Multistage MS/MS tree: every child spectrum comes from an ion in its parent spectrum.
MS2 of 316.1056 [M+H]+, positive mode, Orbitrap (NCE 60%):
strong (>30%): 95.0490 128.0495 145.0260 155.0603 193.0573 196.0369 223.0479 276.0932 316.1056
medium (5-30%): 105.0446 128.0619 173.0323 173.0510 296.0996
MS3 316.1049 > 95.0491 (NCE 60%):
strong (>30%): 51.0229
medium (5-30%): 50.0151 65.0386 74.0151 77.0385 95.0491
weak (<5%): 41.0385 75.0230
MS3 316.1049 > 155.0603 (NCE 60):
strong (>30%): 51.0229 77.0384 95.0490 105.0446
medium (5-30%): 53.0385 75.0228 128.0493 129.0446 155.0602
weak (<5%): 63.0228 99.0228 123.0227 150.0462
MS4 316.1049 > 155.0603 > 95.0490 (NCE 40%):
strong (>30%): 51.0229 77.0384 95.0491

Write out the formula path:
C17H13F3N3+ -(C7H6F3N)-> C10H7N2+
What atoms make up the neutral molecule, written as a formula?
C17H12F3N3
Candidate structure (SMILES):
FC(F)(F)c1cccc(Nc2ccc(-c3ccccc3)nn2)c1
